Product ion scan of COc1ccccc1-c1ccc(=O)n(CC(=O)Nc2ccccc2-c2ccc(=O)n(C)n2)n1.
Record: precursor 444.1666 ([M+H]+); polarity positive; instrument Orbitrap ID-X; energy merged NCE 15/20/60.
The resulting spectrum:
# below 5%
183.055 [C11H7N2O+]
# 5-30%
172.063, 184.063, 187.086 [C11H11N2O+], 199.050 [C11H7N2O2+], 200.058, 215.081 [C12H11N2O2+]
# above 30% of base peak
243.076 [C13H11N2O3+]
